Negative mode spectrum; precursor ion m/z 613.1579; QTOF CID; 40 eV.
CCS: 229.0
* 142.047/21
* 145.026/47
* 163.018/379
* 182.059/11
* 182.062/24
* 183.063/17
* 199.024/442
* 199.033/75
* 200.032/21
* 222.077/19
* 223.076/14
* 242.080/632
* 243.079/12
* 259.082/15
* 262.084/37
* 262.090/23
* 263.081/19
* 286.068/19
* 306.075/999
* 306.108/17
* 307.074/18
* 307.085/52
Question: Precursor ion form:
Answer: [2M-H]-
Question: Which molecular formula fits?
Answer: C13H13F4NO3
Question: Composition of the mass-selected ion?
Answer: C26H25F8N2O6-
Question: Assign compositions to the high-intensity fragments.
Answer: 306.075 C13H12F4NO3-; 242.080 C12H11F3NO-; 163.018 C7H3F4-
Question: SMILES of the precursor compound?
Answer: CC(C)C(NC(=O)c1cccc(C(F)(F)F)c1F)C(=O)O
